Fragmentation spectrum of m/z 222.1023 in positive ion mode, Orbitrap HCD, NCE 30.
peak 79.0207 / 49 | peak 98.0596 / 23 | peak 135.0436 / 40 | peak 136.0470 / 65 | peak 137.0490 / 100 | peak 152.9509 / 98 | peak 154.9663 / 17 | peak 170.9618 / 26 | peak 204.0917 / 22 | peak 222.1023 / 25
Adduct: [M+H-2H2O]+
Formula: C14H15N3O2
Precursor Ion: C14H12N3+
Rdbe: 9
